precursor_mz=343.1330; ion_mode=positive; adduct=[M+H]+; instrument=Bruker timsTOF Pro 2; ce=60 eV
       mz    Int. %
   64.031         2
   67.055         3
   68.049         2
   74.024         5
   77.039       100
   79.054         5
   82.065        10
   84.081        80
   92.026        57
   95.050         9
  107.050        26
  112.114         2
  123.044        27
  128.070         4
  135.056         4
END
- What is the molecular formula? C15H22N2O5S
- Functional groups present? methoxy, sulfonamide, carbamate, benzene ring, piperidine
- Structure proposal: CCOC(=O)N1CCC(NS(=O)(=O)c2ccc(OC)cc2)CC1
